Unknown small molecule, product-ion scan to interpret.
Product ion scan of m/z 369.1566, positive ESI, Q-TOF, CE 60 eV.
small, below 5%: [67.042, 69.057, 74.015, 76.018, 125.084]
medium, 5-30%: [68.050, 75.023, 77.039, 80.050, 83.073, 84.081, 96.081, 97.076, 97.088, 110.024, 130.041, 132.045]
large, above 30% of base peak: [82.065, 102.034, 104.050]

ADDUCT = [M+H]+
NEUTRAL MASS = 368.1485
PRECURSOR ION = C19H21N4O4+
FRAGMENTS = 132.045 C8H6NO+, 110.024 C5H4NO2+, 104.050 C7H6N+, 102.034 C7H4N+, 82.065 C5H8N+
DIAGNOSTIC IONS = 84.081 = tetrahydropyridinium (piperidine type); 77.039 = phenyl
FORMULA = C19H20N4O4
RDBE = 12
GROUPS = amide; nitrile; benzene ring; piperidine
SMILES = Cc1cc(C(=O)NC2CCN(C(=O)COc3ccc(C#N)cc3)CC2)no1
